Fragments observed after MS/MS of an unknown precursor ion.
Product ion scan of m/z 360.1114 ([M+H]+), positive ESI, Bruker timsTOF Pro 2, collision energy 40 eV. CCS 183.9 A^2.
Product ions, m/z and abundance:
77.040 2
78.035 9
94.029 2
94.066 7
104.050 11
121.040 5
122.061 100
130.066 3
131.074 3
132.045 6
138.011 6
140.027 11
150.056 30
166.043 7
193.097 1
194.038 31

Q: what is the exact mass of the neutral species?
359.1037
Elemental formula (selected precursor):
C18H19ClN3O3+
Assigned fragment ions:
194.038 C10H9ClNO+, 150.056 C8H8NO2+, 140.027 C7H7ClN+, 122.061 C7H8NO+, 104.050 C7H6N+
Assign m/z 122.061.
C7H8NO+
How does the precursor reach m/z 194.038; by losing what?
C8H10N2O2
Formula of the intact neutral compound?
C18H18ClN3O3
How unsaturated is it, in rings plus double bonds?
11
Predicted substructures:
amide, lactam, benzene ring, pyridine, aryl chloride
2D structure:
CCOc1cccnc1C(=O)NC1CCN(c2ccccc2Cl)C1=O
